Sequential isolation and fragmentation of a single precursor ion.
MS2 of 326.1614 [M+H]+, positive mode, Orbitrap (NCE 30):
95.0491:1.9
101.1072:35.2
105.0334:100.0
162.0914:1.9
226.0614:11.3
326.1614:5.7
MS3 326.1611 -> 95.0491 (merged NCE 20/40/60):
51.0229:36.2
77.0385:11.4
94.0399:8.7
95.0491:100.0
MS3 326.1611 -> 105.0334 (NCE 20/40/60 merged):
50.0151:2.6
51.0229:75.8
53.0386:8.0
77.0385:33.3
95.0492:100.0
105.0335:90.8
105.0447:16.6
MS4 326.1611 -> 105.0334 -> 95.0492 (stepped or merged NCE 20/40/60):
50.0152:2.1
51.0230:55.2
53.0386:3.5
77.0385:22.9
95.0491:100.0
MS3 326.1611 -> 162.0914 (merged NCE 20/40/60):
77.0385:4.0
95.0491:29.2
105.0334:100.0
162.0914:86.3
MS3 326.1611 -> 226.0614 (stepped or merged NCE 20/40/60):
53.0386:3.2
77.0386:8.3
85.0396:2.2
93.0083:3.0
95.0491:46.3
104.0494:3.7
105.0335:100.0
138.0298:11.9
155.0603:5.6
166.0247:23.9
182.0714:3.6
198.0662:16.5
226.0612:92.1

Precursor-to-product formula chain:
C17H20N5O2+ -(C11H13N5O)-> C6H7O+
C17H20N5O2+ -(C10H15N5O)-> C7H5O+
C17H20N5O2+ -(C7H8N4O)-> C10H12NO+
- What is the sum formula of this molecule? C17H19N5O2
- SMILES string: N1(C(=O)c2nccnc2N)CCCN(C(=O)c2ccccc2)CC1
